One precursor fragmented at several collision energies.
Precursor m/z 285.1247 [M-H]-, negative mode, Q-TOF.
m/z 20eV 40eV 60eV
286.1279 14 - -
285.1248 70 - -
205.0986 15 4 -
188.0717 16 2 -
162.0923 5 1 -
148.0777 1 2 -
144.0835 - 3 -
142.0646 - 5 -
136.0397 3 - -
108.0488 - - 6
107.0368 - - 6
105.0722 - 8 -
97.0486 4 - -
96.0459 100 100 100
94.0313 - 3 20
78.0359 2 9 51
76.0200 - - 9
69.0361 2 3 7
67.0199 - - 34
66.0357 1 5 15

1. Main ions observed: 205.0986 C11H13N2O2-, 188.0717 C11H10NO2-, 96.0459 C5H6NO-, 94.0313 C5H4NO-, 78.0359 C5H4N-, 67.0199 C4H3O-, 66.0357 C4H4N-
2. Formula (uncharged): C16H18N2O3
3. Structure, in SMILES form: Cc1ccc(C(=O)NCC(=O)NCc2ccco2)c(C)c1
